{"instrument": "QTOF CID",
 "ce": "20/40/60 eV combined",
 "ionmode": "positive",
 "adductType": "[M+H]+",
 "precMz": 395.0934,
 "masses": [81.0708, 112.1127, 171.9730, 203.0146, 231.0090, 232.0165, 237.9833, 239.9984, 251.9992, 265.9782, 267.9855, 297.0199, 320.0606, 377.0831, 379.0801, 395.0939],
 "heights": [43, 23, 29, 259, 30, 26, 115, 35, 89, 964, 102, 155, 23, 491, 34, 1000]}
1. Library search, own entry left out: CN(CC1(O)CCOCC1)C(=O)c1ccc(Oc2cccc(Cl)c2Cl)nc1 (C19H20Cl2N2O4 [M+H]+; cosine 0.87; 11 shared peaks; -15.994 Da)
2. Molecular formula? C19H20Cl2N2O3
3. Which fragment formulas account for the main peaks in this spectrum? 377.0831 C19H19Cl2N2O2+, 297.0199 C13H11Cl2N2O2+, 265.9782 C12H6Cl2NO2+
4. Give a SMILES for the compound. CN(CC1(O)CCCC1)C(=O)c1ccc(Oc2cccc(Cl)c2Cl)nc1
5. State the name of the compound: 6-(2,3-dichlorophenoxy)-N-[(1-hydroxycyclopentyl)methyl]-N-methylpyridine-3-carboxamide
